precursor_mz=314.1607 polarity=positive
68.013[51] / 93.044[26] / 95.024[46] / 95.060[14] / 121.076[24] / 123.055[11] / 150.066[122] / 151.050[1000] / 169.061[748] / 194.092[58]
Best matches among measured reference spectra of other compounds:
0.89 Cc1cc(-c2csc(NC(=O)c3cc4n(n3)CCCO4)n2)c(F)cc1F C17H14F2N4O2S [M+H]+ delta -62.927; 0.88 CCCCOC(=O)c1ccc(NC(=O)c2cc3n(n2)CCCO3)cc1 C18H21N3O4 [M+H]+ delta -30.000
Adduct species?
[M+H]+
Neutral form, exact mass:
313.1539
Formula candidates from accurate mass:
C16H27NOS2 (+0.1 ppm), C12H24FNO7 (-0.8 ppm), C16H19N5O2 (-1.4 ppm), C8H21ClFN9O (-2.4 ppm), C11H22F3N5S (-4.4 ppm); 13 CHNOPSFCl formulas within 5 ppm
Based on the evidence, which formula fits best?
C16H19N5O2
Assign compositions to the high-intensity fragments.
194.092 C9H12N3O2+, 151.050 C7H7N2O2+, 150.066 C7H8N3O+, 95.024 C4H3N2O+, 68.013 C3H2NO+
Present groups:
amide; pyridine; piperazine; pyrazole
What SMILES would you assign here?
O=C(c1cc2n(n1)CCCO2)N1CCN(c2ccccn2)CC1
Instrument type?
Orbitrap ID-X
Energy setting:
60% (normalized)
